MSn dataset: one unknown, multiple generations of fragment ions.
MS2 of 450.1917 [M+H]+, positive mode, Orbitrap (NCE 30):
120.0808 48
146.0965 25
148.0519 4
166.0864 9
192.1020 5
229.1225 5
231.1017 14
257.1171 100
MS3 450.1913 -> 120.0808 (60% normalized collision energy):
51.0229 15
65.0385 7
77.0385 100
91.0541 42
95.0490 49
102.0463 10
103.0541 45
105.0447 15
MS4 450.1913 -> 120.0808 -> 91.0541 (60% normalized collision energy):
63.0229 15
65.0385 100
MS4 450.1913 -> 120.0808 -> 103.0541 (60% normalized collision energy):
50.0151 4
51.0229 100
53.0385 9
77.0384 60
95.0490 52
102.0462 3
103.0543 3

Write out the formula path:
C26H28NO6+ -(C18H18O6)-> C8H10N+ -(CH3N)-> C7H7+
C26H28NO6+ -(C18H18O6)-> C8H10N+ -(H3N)-> C8H7+
{"formula": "C26H27NO6", "smiles": "Cc1c(OC(C)C(=O)NC(Cc2ccccc2)C(=O)O)ccc2c3c(c(=O)oc12)CCCC3"}
